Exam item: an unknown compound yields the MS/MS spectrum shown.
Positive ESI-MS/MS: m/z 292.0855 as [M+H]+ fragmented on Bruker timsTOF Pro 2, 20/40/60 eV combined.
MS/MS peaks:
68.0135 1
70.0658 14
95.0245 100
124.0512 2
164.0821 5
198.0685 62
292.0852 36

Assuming [M+H]+, subtracting the adduct gives 292.0855 - 1.0073 = 291.0782 Da for the neutral.
formula_candidates=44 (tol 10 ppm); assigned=C14H14ClN3O2; error=+2.6 ppm; rdbe=9
The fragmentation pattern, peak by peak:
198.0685 C10H13ClNO+, loss of C4H2N2O
164.0821 C8H10N3O+, loss of C6H5ClO
95.0245 C4H3N2O+, loss of C10H12ClNO
70.0658 C4H8N+, loss of C10H7ClN2O2; pyrrolinium (proline/pyrrolidine immonium)
Q: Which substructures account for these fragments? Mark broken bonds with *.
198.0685 *N1CCC(Oc2cccc(Cl)c2)C1
164.0821 *C1CCN(C(=O)c2cn[nH]c2)C1
95.0245 *C(=O)c1cn[nH]c1
70.0658 *C1CCN(*)C1
Identified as N1(C(=O)c2cn[nH]c2)CCC(Oc2cccc(Cl)c2)C1 (molecular formula C14H14ClN3O2).
